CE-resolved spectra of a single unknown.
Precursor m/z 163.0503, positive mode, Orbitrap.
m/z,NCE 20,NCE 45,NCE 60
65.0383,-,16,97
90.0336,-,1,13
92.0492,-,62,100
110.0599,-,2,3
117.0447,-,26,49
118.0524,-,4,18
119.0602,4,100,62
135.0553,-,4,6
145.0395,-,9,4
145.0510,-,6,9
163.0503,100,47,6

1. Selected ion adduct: [M+H]+
2. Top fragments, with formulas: 119.0602 C7H7N2+; 118.0524 C7H6N2+; 117.0447 C7H5N2+
3. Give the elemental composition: C8H6N2O2
4. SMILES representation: O=C(O)c1ccc2nc[nH]c2c1
